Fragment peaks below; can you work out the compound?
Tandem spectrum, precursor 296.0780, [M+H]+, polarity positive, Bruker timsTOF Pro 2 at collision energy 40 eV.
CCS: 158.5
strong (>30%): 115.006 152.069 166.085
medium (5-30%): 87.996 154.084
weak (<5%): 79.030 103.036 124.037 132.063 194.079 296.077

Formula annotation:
C11H13ClF3N3O
Translate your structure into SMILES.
O=C(Cn1cc(Cl)cn1)N1CCCC(C(F)(F)F)C1
